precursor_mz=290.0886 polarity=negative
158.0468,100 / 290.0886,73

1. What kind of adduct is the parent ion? [M-H]-
2. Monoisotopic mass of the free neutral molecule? 291.0968
3. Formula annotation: C12H13N5O4
4. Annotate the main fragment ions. 158.0468 C7H4N5-
5. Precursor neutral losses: C5H8O4 (an anhydropentose) to 158.0468
6. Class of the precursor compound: Nucleosides, nucleotides, and analogues > Pyrrolopyrimidine nucleosides and nucleotides
7. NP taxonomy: Carbohydrates / Nucleosides
8. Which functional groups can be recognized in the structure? alcohol, nitrile, pyrimidine
9. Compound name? Toyocamycin
10. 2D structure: N#Cc1cn(C2OC(CO)C(O)C2O)c2ncnc(N)c12
11. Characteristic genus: Streptomyces
12. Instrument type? Orbitrap ID-X
13. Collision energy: 20% (normalized)
